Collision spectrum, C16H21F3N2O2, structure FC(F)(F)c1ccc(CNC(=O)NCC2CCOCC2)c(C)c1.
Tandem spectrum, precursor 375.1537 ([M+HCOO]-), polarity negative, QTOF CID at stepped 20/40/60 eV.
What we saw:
159.042  34, 168.064  6, 188.070  4, 214.048  2, 329.148  100, 375.153  18
